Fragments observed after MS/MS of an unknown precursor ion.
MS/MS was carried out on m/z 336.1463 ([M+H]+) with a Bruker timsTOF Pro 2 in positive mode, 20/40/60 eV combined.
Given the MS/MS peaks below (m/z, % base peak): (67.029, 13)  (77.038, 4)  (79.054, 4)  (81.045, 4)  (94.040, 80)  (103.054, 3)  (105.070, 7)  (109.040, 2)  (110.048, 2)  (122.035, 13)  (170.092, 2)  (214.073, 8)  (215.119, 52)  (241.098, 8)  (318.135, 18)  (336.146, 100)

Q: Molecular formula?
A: C18H17N5O2
Q: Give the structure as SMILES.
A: Cc1cccc(Oc2ncccc2NC(=O)c2nccnc2N)c1C
